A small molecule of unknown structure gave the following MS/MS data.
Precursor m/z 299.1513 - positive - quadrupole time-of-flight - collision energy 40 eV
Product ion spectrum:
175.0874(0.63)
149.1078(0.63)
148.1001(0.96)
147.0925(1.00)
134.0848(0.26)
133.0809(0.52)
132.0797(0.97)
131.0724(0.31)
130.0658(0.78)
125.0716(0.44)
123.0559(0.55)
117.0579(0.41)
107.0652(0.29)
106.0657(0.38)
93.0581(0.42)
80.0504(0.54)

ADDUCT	[M+H]+
FRAGMENTS	175.0874 C10H11N2O+, 148.1001 C9H12N2+, 147.0925 C9H11N2+, 132.0797 C9H10N+, 130.0658 C9H8N+
FORMULA	C16H18N4O2
GROUPS	amide; pyridine
SMILES	Cc1nc(C(=O)NC(c2ccncc2)C2CC2)c(=O)[nH]c1C
